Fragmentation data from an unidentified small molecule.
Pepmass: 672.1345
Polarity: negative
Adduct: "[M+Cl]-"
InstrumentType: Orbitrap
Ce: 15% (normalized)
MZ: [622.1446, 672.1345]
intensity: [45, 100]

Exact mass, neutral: 637.1675
Precursor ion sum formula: C30H25ClF10NO3-
Neutral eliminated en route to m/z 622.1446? CH3Cl
Give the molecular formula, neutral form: C30H25F10NO3
Which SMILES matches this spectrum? FC(F)(F)c1cc(C2OC(=O)N(Cc3cc(C(F)(F)F)ccc3-c3cc(C(C)C)c(F)cc3OC)C2C)cc(C(F)(F)F)c1
So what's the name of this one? Anacetrapib
